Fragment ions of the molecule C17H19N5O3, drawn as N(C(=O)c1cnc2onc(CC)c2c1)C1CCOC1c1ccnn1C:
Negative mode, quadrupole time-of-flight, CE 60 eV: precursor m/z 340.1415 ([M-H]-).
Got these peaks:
strong (>30%): 118.017
medium (5-30%): 90.022 132.033 145.041 172.016 186.032
weak (<5%): 91.031 120.045 135.021 144.022 146.013 200.047
